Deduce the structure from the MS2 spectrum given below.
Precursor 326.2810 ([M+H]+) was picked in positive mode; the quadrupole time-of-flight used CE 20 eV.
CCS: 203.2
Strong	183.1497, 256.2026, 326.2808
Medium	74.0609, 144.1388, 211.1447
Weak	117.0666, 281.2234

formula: C18H35N3O2
smiles: CC(C)(CC)OC1CN(C(=O)NC2CCC(CN(C)C)CC2)C1
